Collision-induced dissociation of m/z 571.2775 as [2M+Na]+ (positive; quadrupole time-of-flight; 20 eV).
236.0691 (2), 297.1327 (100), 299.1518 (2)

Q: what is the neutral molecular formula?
C14H18N4O2
Formula, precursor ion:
C28H36N8NaO4+
Major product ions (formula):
297.1327 C14H18N4NaO2+
What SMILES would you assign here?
Cc1cnn(C2C(O)CC2NC(=O)c2[nH]ccc2C)c1
